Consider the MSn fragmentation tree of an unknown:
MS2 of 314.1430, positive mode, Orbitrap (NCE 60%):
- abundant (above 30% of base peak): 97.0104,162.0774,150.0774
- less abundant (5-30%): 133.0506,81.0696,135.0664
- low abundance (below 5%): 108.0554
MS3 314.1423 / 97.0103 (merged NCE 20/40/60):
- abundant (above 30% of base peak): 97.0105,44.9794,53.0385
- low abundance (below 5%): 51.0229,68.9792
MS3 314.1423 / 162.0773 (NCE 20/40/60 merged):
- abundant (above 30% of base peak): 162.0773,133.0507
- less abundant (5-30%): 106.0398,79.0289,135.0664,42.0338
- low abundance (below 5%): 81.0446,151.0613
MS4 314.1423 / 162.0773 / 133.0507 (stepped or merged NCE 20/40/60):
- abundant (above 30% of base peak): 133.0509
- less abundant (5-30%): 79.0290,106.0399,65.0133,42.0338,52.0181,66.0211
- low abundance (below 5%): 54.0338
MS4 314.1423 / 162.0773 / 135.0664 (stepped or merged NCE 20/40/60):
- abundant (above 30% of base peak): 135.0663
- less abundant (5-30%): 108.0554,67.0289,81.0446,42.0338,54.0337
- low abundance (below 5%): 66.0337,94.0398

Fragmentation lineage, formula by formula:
C16H20N5S+, minus C11H15N5 gives C5H5S+
C16H20N5S+, minus C9H12S gives C7H8N5+, minus CH3N gives C6H5N4+
C16H20N5S+, minus C9H12S gives C7H8N5+, minus CHN gives C6H7N4+
Adduct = [M+H]+
Formula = C16H19N5S
Smiles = Cn1cnc2c(NCC3(c4ccsc4)CCCC3)ncnc21
